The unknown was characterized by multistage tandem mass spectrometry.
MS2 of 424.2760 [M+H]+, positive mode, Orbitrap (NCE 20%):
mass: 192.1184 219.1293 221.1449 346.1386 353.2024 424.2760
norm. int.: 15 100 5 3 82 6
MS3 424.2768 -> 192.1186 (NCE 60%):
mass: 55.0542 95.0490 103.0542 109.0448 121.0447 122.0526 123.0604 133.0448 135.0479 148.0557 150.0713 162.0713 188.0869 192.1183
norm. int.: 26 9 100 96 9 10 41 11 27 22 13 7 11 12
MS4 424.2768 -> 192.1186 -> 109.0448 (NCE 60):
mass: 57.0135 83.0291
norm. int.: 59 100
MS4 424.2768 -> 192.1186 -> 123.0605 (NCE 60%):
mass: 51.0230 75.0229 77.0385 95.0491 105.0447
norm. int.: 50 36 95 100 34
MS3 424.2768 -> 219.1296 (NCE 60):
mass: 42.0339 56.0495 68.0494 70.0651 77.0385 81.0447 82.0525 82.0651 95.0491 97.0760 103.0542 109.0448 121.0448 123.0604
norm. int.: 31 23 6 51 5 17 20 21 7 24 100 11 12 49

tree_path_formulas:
C26H35FN3O+ -(C14H20N2O)-> C12H15FN+ -(C5H9N)-> C7H6F+
C26H35FN3O+ -(C14H20N2O)-> C12H15FN+ -(C4H7N)-> C8H8F+
C26H35FN3O+ -(C13H19NO)-> C13H16FN2+
Formula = C26H34FN3O
Name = 3-{4-[2-(4-fluorophenyl)-2-(1-pyrrolidinyl)ethyl]-1-piperazinyl}-2-methyl-1-phenyl-1-propanone
Smiles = CC(CN1CCN(CC(c2ccc(F)cc2)N2CCCC2)CC1)C(=O)c1ccccc1
